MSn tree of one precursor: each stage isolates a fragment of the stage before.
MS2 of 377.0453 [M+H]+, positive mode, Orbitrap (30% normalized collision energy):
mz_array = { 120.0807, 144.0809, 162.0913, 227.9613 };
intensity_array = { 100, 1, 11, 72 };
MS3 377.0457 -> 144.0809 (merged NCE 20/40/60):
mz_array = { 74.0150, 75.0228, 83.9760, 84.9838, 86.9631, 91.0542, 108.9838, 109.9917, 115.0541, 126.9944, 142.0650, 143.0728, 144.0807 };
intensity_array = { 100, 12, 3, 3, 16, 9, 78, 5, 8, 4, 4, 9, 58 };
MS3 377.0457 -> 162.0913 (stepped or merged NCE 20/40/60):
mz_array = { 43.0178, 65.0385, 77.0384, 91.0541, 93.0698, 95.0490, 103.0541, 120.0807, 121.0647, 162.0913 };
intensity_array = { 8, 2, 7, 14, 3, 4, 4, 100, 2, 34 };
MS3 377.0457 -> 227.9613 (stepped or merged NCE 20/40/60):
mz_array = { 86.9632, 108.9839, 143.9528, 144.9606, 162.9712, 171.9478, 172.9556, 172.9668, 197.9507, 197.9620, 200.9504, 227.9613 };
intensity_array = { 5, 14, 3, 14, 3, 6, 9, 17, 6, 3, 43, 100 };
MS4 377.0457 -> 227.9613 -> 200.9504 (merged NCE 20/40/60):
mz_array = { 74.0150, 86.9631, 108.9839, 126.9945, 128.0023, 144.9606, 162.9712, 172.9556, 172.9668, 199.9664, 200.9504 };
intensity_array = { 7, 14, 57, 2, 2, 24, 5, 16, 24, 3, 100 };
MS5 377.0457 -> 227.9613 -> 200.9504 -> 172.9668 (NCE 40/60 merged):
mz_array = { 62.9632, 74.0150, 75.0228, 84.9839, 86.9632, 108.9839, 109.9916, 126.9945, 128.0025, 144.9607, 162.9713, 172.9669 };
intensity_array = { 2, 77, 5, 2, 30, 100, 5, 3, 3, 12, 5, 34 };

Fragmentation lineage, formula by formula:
C18H15Cl2N2O3+ -(C8H5Cl2NO3)-> C10H10N+
C18H15Cl2N2O3+ -(C8H3Cl2NO2)-> C10H12NO+
C18H15Cl2N2O3+ -(C9H11NO)-> C9H4Cl2NO2+ -(CHN)-> C8H3Cl2O2+
{"formula": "C18H14Cl2N2O3", "smiles": "CC(=O)N(CN1C(=O)c2cc(Cl)c(Cl)cc2C1=O)c1ccccc1C"}
